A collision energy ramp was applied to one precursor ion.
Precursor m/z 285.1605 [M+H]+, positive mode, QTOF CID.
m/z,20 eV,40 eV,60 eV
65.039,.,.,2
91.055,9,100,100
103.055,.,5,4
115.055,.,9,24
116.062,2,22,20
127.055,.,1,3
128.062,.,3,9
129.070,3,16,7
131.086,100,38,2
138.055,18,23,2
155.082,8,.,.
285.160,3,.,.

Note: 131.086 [C10H11+] is the top peak at low CE, replaced by 91.055 [C7H7+] once the energy is high.
1. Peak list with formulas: 138.055 C7H8NO2+; 131.086 C10H11+; 129.070 C10H9+; 116.062 C9H8+; 115.055 C9H7+; 91.055 C7H7+
2. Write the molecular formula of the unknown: C17H20N2O2
3. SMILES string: CC(C)c1ocnc1C(=O)NC1CC(c2ccccc2)C1
